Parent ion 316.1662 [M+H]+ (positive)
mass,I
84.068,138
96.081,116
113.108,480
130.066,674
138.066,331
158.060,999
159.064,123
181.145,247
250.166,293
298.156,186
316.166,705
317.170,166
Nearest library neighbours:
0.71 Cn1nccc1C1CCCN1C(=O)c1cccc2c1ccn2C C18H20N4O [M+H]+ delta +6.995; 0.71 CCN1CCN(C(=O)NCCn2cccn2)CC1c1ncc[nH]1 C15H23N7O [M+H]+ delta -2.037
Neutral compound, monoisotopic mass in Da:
315.1583
Formulas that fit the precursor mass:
C17H21N3O3 (+2.0 ppm), C14H28ClF2NS (-3.1 ppm), C15H18FN7 (-5.9 ppm), C12H21F4N3O2 (+6.1 ppm), C17H24ClF2N (+7.6 ppm); 34 CHNOPSFCl formulas within 10 ppm
Formula:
C17H21N3O3
Can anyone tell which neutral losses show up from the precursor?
H2O (water) to 298.156
What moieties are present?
amide, alcohol, tertiary amine, benzene ring, pyridine, piperidine
What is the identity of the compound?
2-{3-hydroxy-1-[(2-oxo-1,2-dihydroquinolin-3-yl)methyl]piperidin-3-yl}acetamide
Output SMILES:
NC(=O)CC1(O)CCCN(Cc2cc3ccccc3[nH]c2=O)C1
Instrument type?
Bruker timsTOF Pro 2
Which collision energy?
20/40/60 eV combined
CCS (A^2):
172.6
